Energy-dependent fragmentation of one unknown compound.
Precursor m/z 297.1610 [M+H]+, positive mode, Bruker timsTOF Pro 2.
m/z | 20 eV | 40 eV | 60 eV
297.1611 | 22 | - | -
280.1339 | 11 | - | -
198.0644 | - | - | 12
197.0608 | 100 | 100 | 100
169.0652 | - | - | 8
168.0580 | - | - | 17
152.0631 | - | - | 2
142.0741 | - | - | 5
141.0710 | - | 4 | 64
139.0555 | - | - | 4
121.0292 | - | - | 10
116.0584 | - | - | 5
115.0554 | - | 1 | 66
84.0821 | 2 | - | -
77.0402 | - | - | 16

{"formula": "C18H20N2O2", "smiles": "NC1CCCN(C(=O)c2ccccc2Oc2ccccc2)C1"}
